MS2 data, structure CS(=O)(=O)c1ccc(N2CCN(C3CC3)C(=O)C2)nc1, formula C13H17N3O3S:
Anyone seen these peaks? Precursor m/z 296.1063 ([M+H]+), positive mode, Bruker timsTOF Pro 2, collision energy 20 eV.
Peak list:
Abundant (above 30% of base peak): [199.0541 [C8H11N2O2S+] 268.1125 [C12H18N3O2S+]]
Less abundant (5-30%): [84.0815 [C5H10N+] 96.0823 [C6H10N+] 225.0706 [C10H13N2O2S+] 296.1067 [C13H18N3O3S+]]
Collision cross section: 174.0
